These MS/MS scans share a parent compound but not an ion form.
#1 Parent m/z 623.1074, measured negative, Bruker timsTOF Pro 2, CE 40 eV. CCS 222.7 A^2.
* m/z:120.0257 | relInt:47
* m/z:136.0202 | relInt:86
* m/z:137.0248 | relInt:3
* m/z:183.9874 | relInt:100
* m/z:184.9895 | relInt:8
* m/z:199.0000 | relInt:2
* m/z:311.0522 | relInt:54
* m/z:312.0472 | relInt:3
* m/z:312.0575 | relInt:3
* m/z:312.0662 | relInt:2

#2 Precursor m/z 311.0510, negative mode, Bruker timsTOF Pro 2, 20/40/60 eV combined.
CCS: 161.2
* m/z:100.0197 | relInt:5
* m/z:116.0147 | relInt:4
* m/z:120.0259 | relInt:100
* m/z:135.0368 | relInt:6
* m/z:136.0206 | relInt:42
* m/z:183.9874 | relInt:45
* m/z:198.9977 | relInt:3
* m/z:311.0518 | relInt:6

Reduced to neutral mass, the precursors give 312.0573 from 623.1074 as [2M-H]-, 312.0583 from 311.0510 as [M-H]-.
Q: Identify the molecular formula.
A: C13H13FN2O4S
Q: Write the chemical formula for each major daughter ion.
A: from the [2M-H]- precursor, 183.9874 C7H3FNO2S-, 120.0257 C7H3FN-
Q: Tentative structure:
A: CC1(C(=O)O)CCCN1S(=O)(=O)c1cccc(F)c1C#N
